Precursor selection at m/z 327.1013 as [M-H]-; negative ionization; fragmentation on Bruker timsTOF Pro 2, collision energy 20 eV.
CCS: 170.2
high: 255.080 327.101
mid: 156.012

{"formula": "C14H20N2O5S", "smiles": "CC(C)CN(CCC(=O)O)C(=O)c1ccc(S(N)(=O)=O)cc1", "name": "3-[N-(2-methylpropyl)-1-(4-sulfamoylphenyl)formamido]propanoic acid"}
